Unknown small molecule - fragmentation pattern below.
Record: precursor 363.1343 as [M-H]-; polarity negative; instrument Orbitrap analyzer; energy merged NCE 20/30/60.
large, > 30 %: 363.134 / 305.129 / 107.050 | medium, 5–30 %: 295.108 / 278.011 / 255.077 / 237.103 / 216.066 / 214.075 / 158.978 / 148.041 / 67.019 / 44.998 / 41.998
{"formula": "C21H20N2O4", "groups": "amide, benzene ring, furan", "smiles": "Cc1ccc(OCC(=O)Nc2ccc(NC(=O)c3ccco3)c(C)c2)cc1", "name": "N-(2-methyl-4-{[(4-methylphenoxy)acetyl]amino}phenyl)-2-furamide"}
